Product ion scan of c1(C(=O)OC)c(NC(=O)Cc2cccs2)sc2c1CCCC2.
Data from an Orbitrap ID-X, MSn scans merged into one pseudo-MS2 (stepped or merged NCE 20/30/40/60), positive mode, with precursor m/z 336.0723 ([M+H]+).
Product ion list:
91.0541 16
97.0105 67
125.0419 16
180.0478 60
192.0477 25
212.0741 100
304.0462 76
336.0724 17
